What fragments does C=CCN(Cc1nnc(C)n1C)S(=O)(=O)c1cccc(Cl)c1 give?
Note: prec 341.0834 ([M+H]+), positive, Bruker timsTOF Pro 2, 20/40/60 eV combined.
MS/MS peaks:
	75.0230: 3% [C6H3+]
	98.0716: 12% [C4H8N3+]
	110.0715: 100% [C5H8N3+]
	110.9999: 30% [C6H4Cl+]
	125.0838: 6% [C5H9N4+]
	136.0876: 2% [C7H10N3+]
	139.0993: 3% [C6H11N4+]
	165.1139: 5% [C8H13N4+]
	174.9622: 5% [C6H4ClO2S+]
	244.0200: 3% [C10H11ClNO2S+]
	272.0258: 4%
	341.0838: 83% [C14H18ClN4O2S+]
Ion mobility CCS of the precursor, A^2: 175.0
